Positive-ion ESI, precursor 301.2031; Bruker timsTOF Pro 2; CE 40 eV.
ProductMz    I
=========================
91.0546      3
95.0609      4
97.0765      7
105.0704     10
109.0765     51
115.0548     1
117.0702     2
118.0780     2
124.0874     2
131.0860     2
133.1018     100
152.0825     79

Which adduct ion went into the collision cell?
[M+H]+
Proposed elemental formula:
C17H24N4O
Give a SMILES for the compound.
Cc1cc(C)c(CNC(=O)NCc2cc(C)nn2C)c(C)c1
